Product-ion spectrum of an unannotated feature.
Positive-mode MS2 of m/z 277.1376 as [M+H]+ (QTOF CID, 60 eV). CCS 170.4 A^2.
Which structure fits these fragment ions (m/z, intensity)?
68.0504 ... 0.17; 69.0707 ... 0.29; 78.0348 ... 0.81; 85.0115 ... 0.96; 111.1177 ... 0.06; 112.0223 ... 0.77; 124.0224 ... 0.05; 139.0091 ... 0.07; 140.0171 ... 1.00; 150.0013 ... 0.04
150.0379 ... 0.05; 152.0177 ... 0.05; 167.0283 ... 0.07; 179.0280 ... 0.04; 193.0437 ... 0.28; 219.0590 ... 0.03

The [M+H]+ assignment implies a neutral mass of 277.1376 - 1.0073 = 276.1303 Da.
Filtering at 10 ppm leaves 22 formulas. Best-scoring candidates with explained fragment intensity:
C12H21FN2O2S -1.6 ppm, 88%
C15H20N2OS +2.5 ppm, 100%
C8H17FN8S +8.1 ppm, 74%
The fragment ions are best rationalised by C15H20N2OS (delta +2.5 ppm, RDBE 7).
Formulas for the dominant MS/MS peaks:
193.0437 C9H9N2OS+, loss of C6H12
179.0280 C8H7N2OS+, loss of C7H14
167.0283 C7H7N2OS+, loss of C8H14
111.1177 C8H15+, loss of C7H6N2OS
69.0707 C5H9+, loss of C10H12N2OS
Product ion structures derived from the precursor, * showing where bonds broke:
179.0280 *C(*)c1nc2sc(C)cc2c(=O)[nH]1
167.0283 *c1nc2sc(C)cc2c(=O)[nH]1
111.1177 *C1CCCC(C)(C)C1
Everything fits Cc1cc2c(=O)[nH]c(C3CCCC(C)(C)C3)nc2s1, a C15H20N2OS molecule.
